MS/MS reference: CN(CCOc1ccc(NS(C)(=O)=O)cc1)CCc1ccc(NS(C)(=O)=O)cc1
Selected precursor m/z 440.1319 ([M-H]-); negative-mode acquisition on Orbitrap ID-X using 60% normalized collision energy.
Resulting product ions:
63.9620 16
76.9698 3
78.9855 100
106.0294 6
107.0373 2
169.9913 7
183.0353 9
185.0146 44
196.0431 22
